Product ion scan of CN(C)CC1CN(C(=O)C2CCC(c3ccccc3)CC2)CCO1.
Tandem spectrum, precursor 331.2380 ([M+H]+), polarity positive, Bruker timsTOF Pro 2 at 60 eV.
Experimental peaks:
65.039 24
79.055 29
81.070 67
84.081 25
91.055 999
105.070 21
115.054 33
117.070 94
